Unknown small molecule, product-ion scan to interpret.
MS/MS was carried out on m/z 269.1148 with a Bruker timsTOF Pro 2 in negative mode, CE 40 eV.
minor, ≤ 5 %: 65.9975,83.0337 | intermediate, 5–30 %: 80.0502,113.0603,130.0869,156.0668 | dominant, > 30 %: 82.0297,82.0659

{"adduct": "[M-H]-", "formula": "C12H18N2O5", "smiles": "CCCCC(NC(=O)c1c(CO)noc1C)C(=O)O"}
